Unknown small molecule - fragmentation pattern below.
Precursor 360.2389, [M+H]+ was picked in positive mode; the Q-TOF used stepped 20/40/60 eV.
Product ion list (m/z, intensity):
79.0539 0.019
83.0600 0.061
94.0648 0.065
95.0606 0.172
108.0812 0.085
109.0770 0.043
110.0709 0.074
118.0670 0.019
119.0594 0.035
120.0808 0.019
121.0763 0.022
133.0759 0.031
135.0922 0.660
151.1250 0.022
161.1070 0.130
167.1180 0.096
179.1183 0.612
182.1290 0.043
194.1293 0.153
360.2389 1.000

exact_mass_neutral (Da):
359.2321
Annotate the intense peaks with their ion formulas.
194.1293 C10H16N3O+; 179.1183 C10H15N2O+; 167.1180 C9H15N2O+; 161.1070 C10H13N2+; 135.0922 C8H11N2+; 110.0709 C5H8N3+; 95.0606 C5H7N2+; 94.0648 C6H8N+
What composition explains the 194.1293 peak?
C10H16N3O+
Product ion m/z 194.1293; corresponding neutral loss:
C9H14N2O
Proposed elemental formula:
C19H29N5O2
What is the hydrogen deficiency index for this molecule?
8
What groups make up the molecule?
aniline nitrogen; pyrazole
What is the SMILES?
Cc1c(NCC2CCCOC2c2cnn(C)c2)cnn1C1CCOCC1
